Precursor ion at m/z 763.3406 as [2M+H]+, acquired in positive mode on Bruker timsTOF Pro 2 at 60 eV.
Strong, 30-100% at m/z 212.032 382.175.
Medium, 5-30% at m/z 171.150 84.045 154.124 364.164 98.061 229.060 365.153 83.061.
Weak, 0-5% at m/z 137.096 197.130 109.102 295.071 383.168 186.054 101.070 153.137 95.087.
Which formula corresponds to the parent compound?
C19H22F3N3O2
Assigned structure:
CC(C)(C)C1NC(=O)CCC1NC(=O)c1cc2ccc(C(F)(F)F)cc2[nH]1
